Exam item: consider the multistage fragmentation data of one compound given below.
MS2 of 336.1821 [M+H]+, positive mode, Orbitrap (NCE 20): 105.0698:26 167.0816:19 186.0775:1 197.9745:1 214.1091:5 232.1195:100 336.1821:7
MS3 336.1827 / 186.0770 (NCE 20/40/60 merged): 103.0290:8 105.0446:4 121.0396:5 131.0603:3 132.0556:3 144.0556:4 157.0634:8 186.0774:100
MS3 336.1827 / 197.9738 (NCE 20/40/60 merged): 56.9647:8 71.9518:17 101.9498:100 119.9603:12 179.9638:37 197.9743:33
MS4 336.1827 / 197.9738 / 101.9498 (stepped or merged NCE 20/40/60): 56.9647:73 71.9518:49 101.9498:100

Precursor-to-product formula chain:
C19H22N5O+, minus C10H14O gives C9H8N5+
{"formula": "C19H21N5O", "smiles": "O=C(Nc1ccn(C(C)c2ccccc2)n1)c1n[nH]c2c1CCCC2"}
